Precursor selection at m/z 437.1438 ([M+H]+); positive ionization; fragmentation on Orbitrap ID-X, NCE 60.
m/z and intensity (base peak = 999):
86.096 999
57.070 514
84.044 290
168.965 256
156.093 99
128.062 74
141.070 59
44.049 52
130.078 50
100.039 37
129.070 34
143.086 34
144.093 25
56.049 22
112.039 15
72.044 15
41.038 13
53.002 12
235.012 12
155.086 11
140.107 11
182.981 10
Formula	C21H29BrN2O3
Smiles	CC(C)CN1CC(C(=O)NCC2(c3ccc(Br)cc3)CCOCC2)CC1=O
